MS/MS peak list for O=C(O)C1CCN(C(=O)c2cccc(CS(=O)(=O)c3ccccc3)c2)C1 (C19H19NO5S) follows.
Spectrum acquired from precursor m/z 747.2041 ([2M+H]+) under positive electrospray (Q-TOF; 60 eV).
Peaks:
m/z 118.0416: 3 C8H6O+
m/z 119.0494: 19 C8H7O+
m/z 214.0866: 5 C13H12NO2+
m/z 232.0980: 6 C13H14NO3+
m/z 259.0427: 100 C14H11O3S+
m/z 356.0952: 3 C19H18NO4S+
m/z 374.1058: 17 C19H20NO5S+
